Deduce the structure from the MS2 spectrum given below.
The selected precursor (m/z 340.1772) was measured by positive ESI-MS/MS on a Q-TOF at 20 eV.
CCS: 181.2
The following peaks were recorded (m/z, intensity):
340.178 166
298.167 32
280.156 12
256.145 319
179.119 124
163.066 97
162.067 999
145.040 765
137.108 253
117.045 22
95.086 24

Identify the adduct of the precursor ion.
[M+H]+
Candidate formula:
C18H21N5O2
What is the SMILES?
Cc1nc(C2(NC(=O)c3cc4cccn4cn3)CCCCCC2)no1
